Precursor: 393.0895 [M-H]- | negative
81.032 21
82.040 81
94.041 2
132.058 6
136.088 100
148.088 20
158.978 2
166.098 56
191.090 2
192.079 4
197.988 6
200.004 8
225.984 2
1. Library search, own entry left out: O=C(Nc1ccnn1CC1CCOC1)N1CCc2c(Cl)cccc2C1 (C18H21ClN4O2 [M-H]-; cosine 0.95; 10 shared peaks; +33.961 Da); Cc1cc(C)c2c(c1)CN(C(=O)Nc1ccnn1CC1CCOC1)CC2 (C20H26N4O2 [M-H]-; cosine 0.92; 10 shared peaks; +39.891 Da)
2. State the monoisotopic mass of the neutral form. 394.0963
3. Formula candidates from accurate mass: C18H20Cl2N4O2 (+1.1 ppm), C18H19ClF4O3 (+2.3 ppm), C13H26Cl2FN2O4P (-6.0 ppm); 194 CHNOPSFCl formulas within 10 ppm
4. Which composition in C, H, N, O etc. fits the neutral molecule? C18H20Cl2N4O2
5. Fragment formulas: 166.098 C8H12N3O-, 136.088 C7H10N3-, 82.040 C3H4N3-
6. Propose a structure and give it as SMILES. O=C(Nc1ccnn1CC1CCOC1)N1CCc2cc(Cl)cc(Cl)c2C1
7. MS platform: Bruker timsTOF Pro 2
8. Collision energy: 40 eV
9. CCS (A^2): 191.6
